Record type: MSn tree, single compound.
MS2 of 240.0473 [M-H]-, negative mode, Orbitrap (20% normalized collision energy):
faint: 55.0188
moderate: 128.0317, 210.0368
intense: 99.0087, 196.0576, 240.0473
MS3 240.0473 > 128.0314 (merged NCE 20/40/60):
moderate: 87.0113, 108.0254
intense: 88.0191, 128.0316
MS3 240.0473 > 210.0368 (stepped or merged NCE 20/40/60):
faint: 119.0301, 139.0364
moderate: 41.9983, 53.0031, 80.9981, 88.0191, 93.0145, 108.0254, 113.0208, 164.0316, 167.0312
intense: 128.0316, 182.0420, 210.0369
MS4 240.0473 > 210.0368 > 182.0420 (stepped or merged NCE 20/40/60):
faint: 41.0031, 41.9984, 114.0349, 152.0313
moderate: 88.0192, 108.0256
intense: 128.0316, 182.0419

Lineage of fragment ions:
C11H8F2NO3- -(C5H4O3)-> C6H4F2N-
C11H8F2NO3- -(CH2O)-> C10H6F2NO2- -(CO)-> C9H6F2NO-
Q: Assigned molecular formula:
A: C11H9F2NO3
Q: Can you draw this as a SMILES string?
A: O=C(O)C1CC(=O)N(c2cc(F)cc(F)c2)C1
